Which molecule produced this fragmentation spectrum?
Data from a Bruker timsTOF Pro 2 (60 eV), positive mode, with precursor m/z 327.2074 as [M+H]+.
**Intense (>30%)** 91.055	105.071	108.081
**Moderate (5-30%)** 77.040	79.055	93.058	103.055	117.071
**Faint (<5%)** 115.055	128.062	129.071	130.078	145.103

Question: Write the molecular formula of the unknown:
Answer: C20H26N2O2
Question: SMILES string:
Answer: CC(C)(CO)C(NCC(=O)Nc1cccc(C)c1)c1ccccc1
